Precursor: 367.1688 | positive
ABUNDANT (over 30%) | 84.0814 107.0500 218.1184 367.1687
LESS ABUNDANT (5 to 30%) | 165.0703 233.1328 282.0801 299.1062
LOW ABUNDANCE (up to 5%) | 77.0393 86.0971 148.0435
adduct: [M+H]+
candidate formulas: C16H20F2N6O2 (-0.2 ppm), C18H26N2O4S (+0.5 ppm), C15H22N6O5 (-10.0 ppm); 75 CHNOPSFCl formulas within 10 ppm
formula: C18H26N2O4S
precursor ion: C18H27N2O4S+
diagnostic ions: 107.0500 = hydroxybenzyl, 84.0814 = tetrahydropyridinium (piperidine type), 77.0393 = phenyl
smiles: O=C(Cc1ccc(O)cc1)N1CCCC(S(=O)(=O)NC2CCCC2)C1
instrument: Bruker timsTOF Pro 2
collision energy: 20/40/60 eV combined
ccs: 188.0
